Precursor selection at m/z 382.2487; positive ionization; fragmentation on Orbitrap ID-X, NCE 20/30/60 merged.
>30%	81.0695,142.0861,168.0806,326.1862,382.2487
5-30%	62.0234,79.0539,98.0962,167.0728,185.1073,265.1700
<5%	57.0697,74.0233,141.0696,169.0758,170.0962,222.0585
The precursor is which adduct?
[M+H]+
Formula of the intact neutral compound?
C23H31N3O2
Which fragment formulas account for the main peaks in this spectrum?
168.0806 C12H10N+; 142.0861 C7H12NO2+; 81.0695 C6H9+
Structure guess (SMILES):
CC(C)(C)OC(=O)NC1CCC(NCc2cccc(-c3ccncc3)c2)CC1
